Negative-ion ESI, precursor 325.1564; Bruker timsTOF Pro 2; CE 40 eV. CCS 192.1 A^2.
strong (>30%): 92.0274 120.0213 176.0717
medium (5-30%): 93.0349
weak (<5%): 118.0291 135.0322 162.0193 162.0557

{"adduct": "[M-H]-", "candidate_formulas": "C14H25F3N2OS (-0.9 ppm), C19H22N2O3 (+1.9 ppm), C17H24F2N2S (+2.6 ppm), C11H26N4O5S (+3.9 ppm); 39 CHNOPSFCl formulas within 10 ppm", "formula": "C19H22N2O3", "smiles": "CC(Oc1ccc(C(=O)NC(C)(C)C(N)=O)cc1)c1ccccc1"}
